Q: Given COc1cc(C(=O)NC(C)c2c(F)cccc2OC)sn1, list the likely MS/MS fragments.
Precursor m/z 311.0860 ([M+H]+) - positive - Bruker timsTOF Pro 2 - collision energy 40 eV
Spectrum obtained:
100.9943 20
103.0546 57 C8H7+
116.0165 75 C4H6NOS+
123.0606 22 C8H8F+
138.0490 16
141.9962 28 C5H4NO2S+
153.0714 100 C9H10FO+
159.0229 20
